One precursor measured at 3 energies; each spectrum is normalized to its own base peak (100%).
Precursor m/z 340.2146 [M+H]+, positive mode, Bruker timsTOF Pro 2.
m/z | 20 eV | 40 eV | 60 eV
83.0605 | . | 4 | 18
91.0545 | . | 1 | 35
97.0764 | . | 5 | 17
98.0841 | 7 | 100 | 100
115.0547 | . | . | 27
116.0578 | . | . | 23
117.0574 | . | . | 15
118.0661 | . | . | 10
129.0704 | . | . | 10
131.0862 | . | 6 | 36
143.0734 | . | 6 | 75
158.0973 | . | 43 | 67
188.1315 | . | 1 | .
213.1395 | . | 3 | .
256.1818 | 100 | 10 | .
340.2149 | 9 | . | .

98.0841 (C5H10N2+) becomes the base peak at high energy, while 256.1818 (C16H22N3+) holds that role at low energy.
Question: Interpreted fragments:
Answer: 256.1818 C16H22N3+; 158.0973 C11H12N+; 143.0734 C10H9N+; 131.0862 C10H11+; 118.0661 C8H8N+; 117.0574 C8H7N+; 115.0547 C9H7+; 98.0841 C5H10N2+
Question: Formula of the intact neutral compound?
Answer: C19H25N5O
Question: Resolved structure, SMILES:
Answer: Cc1noc(C2CN(Cc3ccccc3C(C)(C)C#N)CCN2C)n1
